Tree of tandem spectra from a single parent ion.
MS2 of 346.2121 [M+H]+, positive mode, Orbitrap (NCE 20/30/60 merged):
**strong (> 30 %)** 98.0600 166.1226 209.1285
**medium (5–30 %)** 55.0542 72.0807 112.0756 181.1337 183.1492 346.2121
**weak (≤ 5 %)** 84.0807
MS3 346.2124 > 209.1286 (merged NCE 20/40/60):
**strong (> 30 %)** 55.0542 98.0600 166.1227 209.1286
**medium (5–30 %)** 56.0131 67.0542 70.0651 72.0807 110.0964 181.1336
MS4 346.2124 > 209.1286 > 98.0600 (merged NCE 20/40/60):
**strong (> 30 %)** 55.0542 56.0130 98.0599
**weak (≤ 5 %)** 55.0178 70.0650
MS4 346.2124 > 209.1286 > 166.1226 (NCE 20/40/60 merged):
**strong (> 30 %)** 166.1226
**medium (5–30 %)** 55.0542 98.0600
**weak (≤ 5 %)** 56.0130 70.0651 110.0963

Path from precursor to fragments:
C19H28N3O3+ -(C8H11NO)-> C11H17N2O2+ -(C6H9NO)-> C5H8NO+
C19H28N3O3+ -(C8H11NO)-> C11H17N2O2+ -(CHNO)-> C10H16NO+
formula: C19H27N3O3
smiles: O=C(NCCc1cccc(O)c1)N1CCC(C(=O)N2CCCC2)CC1
